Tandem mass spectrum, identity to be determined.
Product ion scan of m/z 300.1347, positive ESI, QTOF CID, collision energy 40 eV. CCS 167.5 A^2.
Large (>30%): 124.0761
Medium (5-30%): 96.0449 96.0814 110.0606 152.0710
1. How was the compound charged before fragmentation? [M+H]+
2. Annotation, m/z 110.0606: C6H8NO+
3. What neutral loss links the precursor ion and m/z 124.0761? C9H8N2O2
4. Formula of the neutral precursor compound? C16H17N3O3
5. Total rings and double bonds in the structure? 10
6. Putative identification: 3-(2-methoxyphenyl)-5-[3-(5-methyl-1,3-oxazol-2-yl)propyl]-1,2,4-oxadiazole
7. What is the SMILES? COc1ccccc1-c1noc(CCCc2ncc(C)o2)n1
